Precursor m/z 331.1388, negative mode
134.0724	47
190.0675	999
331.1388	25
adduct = [M-H]-
neutral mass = 332.1449
candidate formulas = C10H25ClN4O6 (-0.6 ppm), C19H22ClFN2 (+1.6 ppm), C17H21FN4S (-3.1 ppm), C17H18F2N4O (+3.6 ppm); 26 CHNOPSFCl formulas within 5 ppm
formula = C17H18F2N4O
fragments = 190.0675 C11H9FNO-, 134.0724 C7H8N3-
smiles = Cc1ccc(N2CCCC(C(=O)Nc3ccc(F)cc3F)C2)nn1
instrument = Orbitrap ID-X
collision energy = NCE 30
